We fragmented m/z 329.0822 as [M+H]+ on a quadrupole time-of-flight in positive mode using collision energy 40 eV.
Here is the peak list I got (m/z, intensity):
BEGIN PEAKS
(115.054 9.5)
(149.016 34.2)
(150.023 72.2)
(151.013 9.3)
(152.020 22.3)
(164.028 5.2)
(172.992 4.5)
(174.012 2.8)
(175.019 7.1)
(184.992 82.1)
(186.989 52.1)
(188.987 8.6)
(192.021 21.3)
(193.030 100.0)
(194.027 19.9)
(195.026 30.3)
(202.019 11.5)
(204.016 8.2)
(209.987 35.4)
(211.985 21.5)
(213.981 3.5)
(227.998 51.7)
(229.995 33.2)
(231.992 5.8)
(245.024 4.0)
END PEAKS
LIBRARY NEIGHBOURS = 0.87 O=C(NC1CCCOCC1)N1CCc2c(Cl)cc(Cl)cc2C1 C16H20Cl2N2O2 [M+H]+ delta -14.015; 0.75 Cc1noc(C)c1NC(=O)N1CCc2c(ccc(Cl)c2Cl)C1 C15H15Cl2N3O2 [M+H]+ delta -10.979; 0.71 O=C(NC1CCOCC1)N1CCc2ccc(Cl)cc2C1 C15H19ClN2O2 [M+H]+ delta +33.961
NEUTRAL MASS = 328.0745
CANDIDATE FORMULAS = C18H13FO5 (+0.7 ppm), C15H18Cl2N2O2 (+1.2 ppm), C10H17FN2O7S (+2.7 ppm), C9H12F4N6OS (+6.0 ppm), C7H14F5N4O3P (+7.8 ppm); 94 CHNOPSFCl formulas within 10 ppm
FORMULA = C15H18Cl2N2O2
PRECURSOR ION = C15H19Cl2N2O2+
SMILES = C1COCCC1NC(=O)N1CCc2c(Cl)cc(Cl)cc2C1
